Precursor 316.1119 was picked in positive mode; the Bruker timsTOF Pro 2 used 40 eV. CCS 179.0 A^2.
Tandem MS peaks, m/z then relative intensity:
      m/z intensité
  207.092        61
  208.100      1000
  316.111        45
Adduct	[M+H]+
Formula	C16H17N3O2S
Smiles	c1(C)ccn2cc(-c3ccc(S(=O)(=O)N(C)C)cc3)nc2c1
